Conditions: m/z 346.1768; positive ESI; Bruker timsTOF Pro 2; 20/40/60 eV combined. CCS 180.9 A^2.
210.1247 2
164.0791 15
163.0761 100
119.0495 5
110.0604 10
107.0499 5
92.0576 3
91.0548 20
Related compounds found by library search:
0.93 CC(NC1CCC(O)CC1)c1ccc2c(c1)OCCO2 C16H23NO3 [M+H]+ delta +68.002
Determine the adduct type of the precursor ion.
[M+H]+
Candidate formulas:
C11H23N9O2S (-0.1 ppm), C18H23N3O4 (+1.9 ppm), C16H28NO5P (-2.9 ppm); 47 CHNOPSFCl formulas within 10 ppm
What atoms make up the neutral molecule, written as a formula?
C18H23N3O4
Can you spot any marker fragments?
91.0548 = benzyl/tropylium
Candidate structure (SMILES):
Cc1noc(C)c1CN(C)C(=O)NC(C)c1ccc2c(c1)OCCO2
So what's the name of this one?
1-[1-(2,3-dihydro-1,4-benzodioxin-6-yl)ethyl]-3-[(3,5-dimethyl-1,2-oxazol-4-yl)methyl]-3-methylurea
